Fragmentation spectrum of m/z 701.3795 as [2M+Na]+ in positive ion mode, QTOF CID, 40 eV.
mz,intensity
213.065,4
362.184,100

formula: C20H25N3O2
smiles: Cc1ccc(C(C)N(C)C(=O)NCCc2cccc(C(N)=O)c2)cc1
name: 3-[2-({methyl[1-(4-methylphenyl)ethyl]carbamoyl}amino)ethyl]benzamide
